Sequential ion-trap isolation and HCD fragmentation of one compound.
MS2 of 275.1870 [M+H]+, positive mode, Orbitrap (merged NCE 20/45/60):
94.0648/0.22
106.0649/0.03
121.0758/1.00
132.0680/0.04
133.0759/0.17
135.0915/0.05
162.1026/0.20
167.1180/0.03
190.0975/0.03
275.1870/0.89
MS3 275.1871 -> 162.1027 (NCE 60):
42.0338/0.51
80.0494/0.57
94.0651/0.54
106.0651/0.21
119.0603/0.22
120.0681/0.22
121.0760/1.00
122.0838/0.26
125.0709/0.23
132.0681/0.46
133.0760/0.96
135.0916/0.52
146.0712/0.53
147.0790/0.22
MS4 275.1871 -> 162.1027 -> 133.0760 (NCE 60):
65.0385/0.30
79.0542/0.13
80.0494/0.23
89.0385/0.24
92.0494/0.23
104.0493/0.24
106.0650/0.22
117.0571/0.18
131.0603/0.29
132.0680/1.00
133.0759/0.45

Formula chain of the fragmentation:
C15H23N4O+ -(C6H11NO)-> C9H12N3+ -(CH3N)-> C8H9N2+
- Neutral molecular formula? C15H22N4O
- Deduced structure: Nc1ccnc2c1CN(CC(=O)NCC1CCC1)CC2
- Name: 2-(4-amino-5,6,7,8-tetrahydro-1,6-naphthyridin-6-yl)-N-(cyclobutylmethyl)acetamide
